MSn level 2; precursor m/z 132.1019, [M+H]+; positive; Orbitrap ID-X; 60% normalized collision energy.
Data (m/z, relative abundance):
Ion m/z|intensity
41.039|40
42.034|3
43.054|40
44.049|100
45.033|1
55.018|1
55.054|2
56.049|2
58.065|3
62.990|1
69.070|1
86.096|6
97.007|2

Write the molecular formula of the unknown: C6H13NO2. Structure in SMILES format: CC(C)CC(N)C(=O)O. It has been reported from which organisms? Caenorhabditis elegans, Homo sapiens, Saccharomyces cerevisiae and others.
